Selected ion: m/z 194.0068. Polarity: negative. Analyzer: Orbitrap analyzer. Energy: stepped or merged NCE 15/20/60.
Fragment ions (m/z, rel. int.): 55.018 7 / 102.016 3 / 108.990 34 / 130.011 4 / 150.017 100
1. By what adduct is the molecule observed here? [M-H]-
2. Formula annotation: C6H4F3NO3
3. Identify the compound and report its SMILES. FC(F)(F)c1nc(C)oc1C(=O)O
